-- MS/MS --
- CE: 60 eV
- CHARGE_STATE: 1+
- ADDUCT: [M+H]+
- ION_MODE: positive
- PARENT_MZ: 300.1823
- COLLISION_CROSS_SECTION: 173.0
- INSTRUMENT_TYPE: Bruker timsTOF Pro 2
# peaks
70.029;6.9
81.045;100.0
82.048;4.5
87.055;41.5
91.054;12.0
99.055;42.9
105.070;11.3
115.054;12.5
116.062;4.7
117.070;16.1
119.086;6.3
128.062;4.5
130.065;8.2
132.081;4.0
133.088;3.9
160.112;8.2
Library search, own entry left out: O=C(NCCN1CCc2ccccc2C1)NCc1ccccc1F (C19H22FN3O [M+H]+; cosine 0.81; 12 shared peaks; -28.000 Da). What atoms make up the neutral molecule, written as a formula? C16H21N5O. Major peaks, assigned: 117.070 C9H9+, 115.054 C9H7+, 99.055 C4H7N2O+, 87.055 C3H7N2O+, 81.045 C4H5N2+. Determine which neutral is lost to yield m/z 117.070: C7H13N5O. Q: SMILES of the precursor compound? O=C(NCCN1CCc2ccccc2C1)NCc1cc[nH]n1. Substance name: 3-[(1H-pyrazol-3-yl)methyl]-1-[2-(1,2,3,4-tetrahydroisoquinolin-2-yl)ethyl]urea.
